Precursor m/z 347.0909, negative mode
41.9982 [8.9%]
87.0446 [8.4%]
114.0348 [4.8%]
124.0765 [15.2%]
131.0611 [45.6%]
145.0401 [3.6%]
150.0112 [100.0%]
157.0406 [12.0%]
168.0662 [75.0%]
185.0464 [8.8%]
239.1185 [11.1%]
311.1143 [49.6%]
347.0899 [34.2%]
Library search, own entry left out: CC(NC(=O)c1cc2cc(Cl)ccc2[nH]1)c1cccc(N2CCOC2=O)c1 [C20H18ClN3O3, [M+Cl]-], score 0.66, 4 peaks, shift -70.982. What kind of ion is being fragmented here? [M-H]-. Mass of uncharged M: 348.0989. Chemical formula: C16H17ClN4O3. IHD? 10. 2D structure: O=C(NC1CCC(C(=O)O)CC1)c1cnnn1-c1ccccc1Cl. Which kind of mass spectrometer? Orbitrap ID-X. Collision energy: NCE 20/30/60 merged.
